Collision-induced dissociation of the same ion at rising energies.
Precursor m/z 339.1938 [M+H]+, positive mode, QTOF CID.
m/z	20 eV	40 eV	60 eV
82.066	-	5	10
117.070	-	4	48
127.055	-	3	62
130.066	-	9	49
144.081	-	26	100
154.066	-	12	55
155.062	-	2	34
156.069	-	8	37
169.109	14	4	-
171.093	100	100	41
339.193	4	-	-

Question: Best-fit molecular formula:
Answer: C18H22N6O
Question: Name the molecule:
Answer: 1-{[5-(3-methylphenyl)-1H-pyrazol-4-yl]methyl}-3-[(1H-1,2,3-triazol-1-yl)methyl]pyrrolidin-3-ol
Question: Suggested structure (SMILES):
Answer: Cc1cccc(-c2[nH]ncc2CN2CCC(O)(Cn3ccnn3)C2)c1
